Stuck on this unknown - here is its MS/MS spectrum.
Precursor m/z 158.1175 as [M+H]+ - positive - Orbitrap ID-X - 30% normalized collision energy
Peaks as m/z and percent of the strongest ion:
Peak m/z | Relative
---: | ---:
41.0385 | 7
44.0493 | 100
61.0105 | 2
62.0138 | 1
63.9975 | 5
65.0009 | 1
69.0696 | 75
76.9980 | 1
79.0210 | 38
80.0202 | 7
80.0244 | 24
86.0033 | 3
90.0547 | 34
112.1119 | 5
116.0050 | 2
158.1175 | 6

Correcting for [M+H]+, the parent compound comes out at 158.1175 - 1.0073 = 157.1102 Da.
With 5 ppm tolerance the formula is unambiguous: C8H15NO2 (-0.4 ppm, RDBE 2).
Major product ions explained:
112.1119 C7H14N+, loss of formic acid (or H2O + CO) (CH2O2)
90.0547 C3H8NO2+, loss of C5H8
69.0696 C5H9+, loss of C3H7NO2
44.0493 C2H6N+, loss of C6H10O2
41.0385 C3H5+, loss of C5H11NO2
Confirmed: CC(NC1CCCC1)C(=O)O (C8H15NO2).
